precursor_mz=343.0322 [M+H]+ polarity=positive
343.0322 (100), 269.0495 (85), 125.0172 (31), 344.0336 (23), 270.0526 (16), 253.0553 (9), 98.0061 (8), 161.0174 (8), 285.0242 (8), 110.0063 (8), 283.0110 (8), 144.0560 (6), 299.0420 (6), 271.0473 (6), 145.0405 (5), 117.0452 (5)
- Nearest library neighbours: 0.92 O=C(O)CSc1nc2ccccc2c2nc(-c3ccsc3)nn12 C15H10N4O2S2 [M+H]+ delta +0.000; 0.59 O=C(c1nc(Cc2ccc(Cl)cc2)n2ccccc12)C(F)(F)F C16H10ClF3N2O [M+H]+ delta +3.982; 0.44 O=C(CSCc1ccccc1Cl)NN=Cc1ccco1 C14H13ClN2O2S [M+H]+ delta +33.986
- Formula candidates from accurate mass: C10H15Cl2F3O5 (+0.2 ppm), C15H10N4O2S2 (+1.2 ppm), C11H16Cl2F4OS (+4.1 ppm), C12H12Cl2N6S (+8.2 ppm), C11H12F2O8S (+8.3 ppm); 140 CHNOPSFCl formulas within 10 ppm
- What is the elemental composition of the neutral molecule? C15H10N4O2S2
- Assign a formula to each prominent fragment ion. 299.0420 C14H11N4S2+; 285.0242 C13H9N4S2+; 283.0110 C13H7N4S2+; 253.0553 C13H9N4S+
- What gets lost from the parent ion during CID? CO2 (carbon dioxide) to 299.0420, C2H4O2 (acetic acid) to 283.0110
- Detected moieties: carboxylic acid, thioether, benzene ring, thiophene, pyrimidine
- Resolved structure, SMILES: O=C(O)CSc1nc2ccccc2c2nc(-c3cccs3)nn12
- Which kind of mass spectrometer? Bruker timsTOF Pro 2
- Collision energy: 20/40/60 eV combined
- CCS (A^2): 176.8
